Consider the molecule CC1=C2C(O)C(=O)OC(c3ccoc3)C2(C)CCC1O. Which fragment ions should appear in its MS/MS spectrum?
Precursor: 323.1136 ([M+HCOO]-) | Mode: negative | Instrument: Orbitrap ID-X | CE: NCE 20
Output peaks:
44.998   100% = CHO2-, 259.096   25%, 277.106   12%
